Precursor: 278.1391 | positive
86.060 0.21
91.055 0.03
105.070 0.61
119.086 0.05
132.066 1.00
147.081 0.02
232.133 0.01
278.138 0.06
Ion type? [M+H]+. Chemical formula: C15H19NO4. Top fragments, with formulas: 132.066 C5H10NO3+, 119.086 C9H11+, 105.070 C8H9+, 86.060 C4H8NO+. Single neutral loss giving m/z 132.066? C10H10O. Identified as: 4-(3-phenylbutanoyl)morpholine-3-carboxylic acid. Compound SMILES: C1(C(=O)O)COCCN1C(=O)CC(C)c1ccccc1. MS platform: Bruker timsTOF Pro 2. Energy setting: 20 eV. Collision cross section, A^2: 162.0.
